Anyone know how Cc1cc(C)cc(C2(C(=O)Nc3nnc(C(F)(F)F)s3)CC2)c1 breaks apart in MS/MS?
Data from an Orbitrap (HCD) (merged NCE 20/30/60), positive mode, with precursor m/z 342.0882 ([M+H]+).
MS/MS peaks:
[173.096, 13]|[145.101, 100]|[143.086, 4]|[130.078, 24]|[129.070, 4]|[117.070, 10]|[105.070, 26]|[91.054, 5]
